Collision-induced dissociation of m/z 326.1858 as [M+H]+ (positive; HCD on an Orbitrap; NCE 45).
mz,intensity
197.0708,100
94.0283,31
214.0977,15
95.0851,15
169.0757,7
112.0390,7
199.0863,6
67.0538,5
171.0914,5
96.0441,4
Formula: C19H23N3O2
Best-matching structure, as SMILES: Cc1nc(-c2ccccc2)ncc1C(=O)NC1CCC(CO)CC1
